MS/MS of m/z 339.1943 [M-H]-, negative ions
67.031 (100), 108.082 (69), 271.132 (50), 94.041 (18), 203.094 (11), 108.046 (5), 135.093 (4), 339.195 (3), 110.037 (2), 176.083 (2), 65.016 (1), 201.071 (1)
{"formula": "C18H24N6O", "fragments": "271.132 C13H15N6O-; 203.094 C10H11N4O-; 108.046 C6H6NO-; 94.041 C4H4N3-; 67.031 C3H3N2-", "name": "1-cyclopentyl-N-{[1-(pyridazin-3-yl)pyrrolidin-2-yl]methyl}-1H-pyrazole-5-carboxamide", "smiles": "O=C(NCC1CCCN1c1cccnn1)c1ccnn1C1CCCC1", "instrument": "Bruker timsTOF Pro 2", "collision_energy": "40 eV", "ccs": "188.8"}
